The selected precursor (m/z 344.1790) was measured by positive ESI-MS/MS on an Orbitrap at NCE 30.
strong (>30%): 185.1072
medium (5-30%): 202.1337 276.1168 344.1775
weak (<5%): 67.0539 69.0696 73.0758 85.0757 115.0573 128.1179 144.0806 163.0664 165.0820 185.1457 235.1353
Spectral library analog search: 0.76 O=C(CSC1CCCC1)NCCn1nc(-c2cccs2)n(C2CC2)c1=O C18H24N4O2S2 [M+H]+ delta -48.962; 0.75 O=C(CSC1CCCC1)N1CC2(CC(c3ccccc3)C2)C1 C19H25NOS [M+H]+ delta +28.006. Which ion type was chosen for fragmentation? [M+H]+. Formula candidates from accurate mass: C19H25N3OS (-0.3 ppm), C13H24F3N3O4 (-0.5 ppm), C17H27FNO3P (+1.4 ppm), C16H26FN3O2S (-3.7 ppm); 19 CHNOPSFCl formulas within 5 ppm. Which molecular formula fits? C19H25N3OS. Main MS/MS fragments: 276.1168 C14H18N3OS+, 202.1337 C12H16N3+, 185.1072 C12H13N2+. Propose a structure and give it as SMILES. Cn1cc(-c2ccc(CCNC(=O)CSC3CCCC3)cc2)cn1.
